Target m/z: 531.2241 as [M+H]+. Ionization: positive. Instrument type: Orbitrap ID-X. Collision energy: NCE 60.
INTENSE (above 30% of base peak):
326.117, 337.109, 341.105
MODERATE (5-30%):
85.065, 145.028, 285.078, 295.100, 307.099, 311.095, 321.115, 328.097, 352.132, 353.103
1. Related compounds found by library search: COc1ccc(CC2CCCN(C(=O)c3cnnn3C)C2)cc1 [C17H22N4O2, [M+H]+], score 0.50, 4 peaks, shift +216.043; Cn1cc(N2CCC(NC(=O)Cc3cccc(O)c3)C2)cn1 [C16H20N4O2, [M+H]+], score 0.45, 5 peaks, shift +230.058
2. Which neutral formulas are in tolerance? C24H39ClF3O5P (-1.4 ppm), C31H40Cl2OS (-1.6 ppm), C28H34O10 (+3.1 ppm), C27H35FN4O2S2 (-3.2 ppm), C20H29F3N10O2S (+3.9 ppm); 198 CHNOPSFCl formulas within 5 ppm
3. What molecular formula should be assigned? C28H34O10
4. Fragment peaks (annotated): 352.132 C21H20O5+; 328.097 C18H16O6+; 326.117 C19H18O5+; 85.065 C5H9O+
5. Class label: Phenylpropanoids and polyketides / Tannins
6. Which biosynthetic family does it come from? Shikimates and Phenylpropanoids / Lignans
7. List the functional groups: lactone, alcohol, methoxy, benzene ring
8. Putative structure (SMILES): COc1cc2c(c(OC)c1OC)-c1c3cc4c(c1OCC(C)C(C)(O)C(=O)OC2C(C)(O)C(C)C3)OCO4
9. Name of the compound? Gomisin D
